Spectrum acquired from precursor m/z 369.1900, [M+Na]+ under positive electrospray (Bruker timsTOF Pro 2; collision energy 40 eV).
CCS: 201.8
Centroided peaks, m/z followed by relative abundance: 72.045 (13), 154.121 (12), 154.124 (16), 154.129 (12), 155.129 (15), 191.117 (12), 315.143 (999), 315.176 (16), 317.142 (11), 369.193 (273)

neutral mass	346.2005
fragments	315.143 C14H20N4NaO3+
formula	C18H26N4O3
groups	amide
name	5-(cyclopropylmethoxy)-N-[3-(dimethylcarbamoyl)cyclohexyl]pyrazine-2-carboxamide
smiles	CN(C)C(=O)C1CCCC(NC(=O)c2cnc(OCC3CC3)cn2)C1
